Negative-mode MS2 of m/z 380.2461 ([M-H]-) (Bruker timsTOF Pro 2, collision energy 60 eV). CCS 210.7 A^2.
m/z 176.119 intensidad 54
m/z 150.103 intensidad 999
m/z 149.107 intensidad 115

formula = C22H31N5O
precursor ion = C22H30N5O-
rdbe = 10
groups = amide; tertiary amine; benzene ring; piperazine; pyrimidine
smiles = CCc1ccccc1NC(=O)CN1CCN(c2cc(C)nc(C(C)C)n2)CC1
